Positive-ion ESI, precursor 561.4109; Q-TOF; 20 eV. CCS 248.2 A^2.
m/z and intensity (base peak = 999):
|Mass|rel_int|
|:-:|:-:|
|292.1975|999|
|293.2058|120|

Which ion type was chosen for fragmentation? [2M+Na]+
Elemental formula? C14H27N3O2
Hydrogen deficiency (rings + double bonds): 3
